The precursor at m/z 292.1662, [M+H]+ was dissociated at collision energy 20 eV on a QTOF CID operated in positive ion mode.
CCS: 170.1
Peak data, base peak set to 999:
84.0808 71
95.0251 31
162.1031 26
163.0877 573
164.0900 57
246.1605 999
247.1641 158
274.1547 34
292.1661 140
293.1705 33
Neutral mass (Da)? 291.1583. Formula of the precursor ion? C15H22N3O3+. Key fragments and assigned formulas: 246.1605 C14H20N3O+, 163.0877 C9H11N2O+, 84.0808 C5H10N+. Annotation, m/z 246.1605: C14H20N3O+. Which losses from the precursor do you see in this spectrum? CH2O2 (formic acid (or H2O + CO)) to 246.1605. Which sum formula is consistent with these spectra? C15H21N3O3. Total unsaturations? 7. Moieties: carboxylic acid; amide; pyrazole. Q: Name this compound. 1-(1-cyclopentyl-1H-pyrazole-3-amido)cyclopentane-1-carboxylic acid. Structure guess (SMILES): O=C(NC1(C(=O)O)CCCC1)c1ccn(C2CCCC2)n1.
